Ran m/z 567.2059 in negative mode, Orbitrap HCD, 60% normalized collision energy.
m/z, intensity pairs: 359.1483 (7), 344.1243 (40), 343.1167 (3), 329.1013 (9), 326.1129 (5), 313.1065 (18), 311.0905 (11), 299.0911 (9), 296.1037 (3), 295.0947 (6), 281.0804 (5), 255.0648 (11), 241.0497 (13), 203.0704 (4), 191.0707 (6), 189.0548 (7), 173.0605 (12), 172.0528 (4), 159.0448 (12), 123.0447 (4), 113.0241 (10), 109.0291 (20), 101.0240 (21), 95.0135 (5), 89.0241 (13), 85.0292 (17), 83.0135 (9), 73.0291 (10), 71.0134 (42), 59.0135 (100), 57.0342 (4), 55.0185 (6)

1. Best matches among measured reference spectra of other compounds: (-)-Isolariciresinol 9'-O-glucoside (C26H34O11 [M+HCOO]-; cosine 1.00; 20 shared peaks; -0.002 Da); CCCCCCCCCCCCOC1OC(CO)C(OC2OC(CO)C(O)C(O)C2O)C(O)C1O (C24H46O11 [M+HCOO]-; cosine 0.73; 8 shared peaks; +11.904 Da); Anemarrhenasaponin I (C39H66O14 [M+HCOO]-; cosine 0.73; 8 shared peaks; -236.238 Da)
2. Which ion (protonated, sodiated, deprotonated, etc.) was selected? [M+HCOO]-
3. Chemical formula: C26H34O11
4. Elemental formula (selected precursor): C27H35O13-
5. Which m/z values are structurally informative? 59.0135 = acetate or sugar cross-ring ion
6. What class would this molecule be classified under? Lignans, neolignans and related compounds / Lignan glycosides
7. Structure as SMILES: COc1cc(C2c3cc(O)c(OC)cc3CC(COC3OC(CO)C(O)C(O)C3O)C2CO)ccc1O
